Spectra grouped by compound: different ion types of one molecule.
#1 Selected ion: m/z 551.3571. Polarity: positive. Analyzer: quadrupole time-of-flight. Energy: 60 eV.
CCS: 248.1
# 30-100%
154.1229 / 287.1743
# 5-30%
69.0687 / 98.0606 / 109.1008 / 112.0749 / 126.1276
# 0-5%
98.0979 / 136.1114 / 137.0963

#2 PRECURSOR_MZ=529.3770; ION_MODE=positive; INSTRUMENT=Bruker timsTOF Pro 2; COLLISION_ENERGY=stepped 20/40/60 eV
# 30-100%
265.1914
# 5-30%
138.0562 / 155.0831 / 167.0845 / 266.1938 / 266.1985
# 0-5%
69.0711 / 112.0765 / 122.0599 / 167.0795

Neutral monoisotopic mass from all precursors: 264.1839 from 551.3571 as [2M+Na]+, 264.1849 from 529.3770 as [2M+H]+.
Formula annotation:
C15H24N2O2
Label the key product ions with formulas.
from the [2M+H]+ precursor, 265.1914 C15H25N2O2+, 155.0831 C7H11N2O2+, 138.0562 C7H8NO2+, 112.0765 C6H10NO+
What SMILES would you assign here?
CCC1CCCCCN1C(=O)c1cc(C(C)C)on1
Q: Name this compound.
2-ethyl-1-[5-(propan-2-yl)-1,2-oxazole-3-carbonyl]azepane
